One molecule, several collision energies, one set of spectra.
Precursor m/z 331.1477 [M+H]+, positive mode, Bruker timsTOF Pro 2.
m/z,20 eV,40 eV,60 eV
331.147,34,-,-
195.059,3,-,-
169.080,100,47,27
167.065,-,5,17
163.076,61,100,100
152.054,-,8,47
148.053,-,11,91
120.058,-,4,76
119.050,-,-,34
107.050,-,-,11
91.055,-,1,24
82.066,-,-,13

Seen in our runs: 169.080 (C8H13N2S+) tops the low-energy scan, 163.076 (C10H11O2+) tops the high-energy scan.
{"fragments": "169.080 C8H13N2S+; 167.065 C8H11N2S+; 163.076 C10H11O2+; 152.054 C8H10NS+; 148.053 C9H8O2+; 120.058 C8H8O+; 119.050 C8H7O+; 91.055 C7H7+", "formula": "C18H22N2O2S", "name": "5-(propan-2-yl)-2-[4-(1,3-thiazol-2-yl)piperidine-1-carbonyl]phenol", "smiles": "CC(C)c1ccc(C(=O)N2CCC(c3nccs3)CC2)c(O)c1"}
